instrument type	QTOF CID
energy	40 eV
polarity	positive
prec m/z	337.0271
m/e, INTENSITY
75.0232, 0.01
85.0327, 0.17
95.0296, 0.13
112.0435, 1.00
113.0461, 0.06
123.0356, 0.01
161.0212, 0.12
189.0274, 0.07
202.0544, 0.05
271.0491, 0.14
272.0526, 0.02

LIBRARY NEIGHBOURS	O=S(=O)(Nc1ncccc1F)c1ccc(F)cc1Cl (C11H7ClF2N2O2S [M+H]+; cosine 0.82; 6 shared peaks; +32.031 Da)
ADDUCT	[M+H]+
CANDIDATE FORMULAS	C12H8F4N2O3S (+1.9 ppm), C9H13Cl2F3N4S (+2.4 ppm), C16H11F2O2PS (+3.8 ppm), C10H8N8O2S2 (-4.0 ppm); 122 CHNOPSFCl formulas within 10 ppm
FORMULA	C12H8F4N2O3S
SMILES	c1(NS(=O)(=O)c2cccc(OC(F)(F)F)c2)ncccc1F
